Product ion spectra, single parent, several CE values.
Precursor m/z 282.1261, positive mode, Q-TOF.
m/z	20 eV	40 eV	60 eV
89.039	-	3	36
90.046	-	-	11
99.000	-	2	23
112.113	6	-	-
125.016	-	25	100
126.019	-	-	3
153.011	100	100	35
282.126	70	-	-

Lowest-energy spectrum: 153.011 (C8H6ClO+) on top. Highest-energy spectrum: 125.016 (C7H6Cl+) on top.
Which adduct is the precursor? [M+H]+. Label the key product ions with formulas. 153.011 C8H6ClO+; 125.016 C7H6Cl+; 90.046 C7H6+; 89.039 C7H5+. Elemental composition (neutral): C15H20ClNO2. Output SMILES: Cc1ccc(C(=O)N2CC(CO)CCC2C)c(Cl)c1.
